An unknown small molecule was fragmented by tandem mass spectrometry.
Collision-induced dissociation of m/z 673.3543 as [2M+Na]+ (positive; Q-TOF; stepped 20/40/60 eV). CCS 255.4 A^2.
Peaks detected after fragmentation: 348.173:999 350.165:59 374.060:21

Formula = C16H27N3O2S
Smiles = CC(C)N(CC(N)=O)CC(=O)NC(c1cccs1)C(C)(C)C
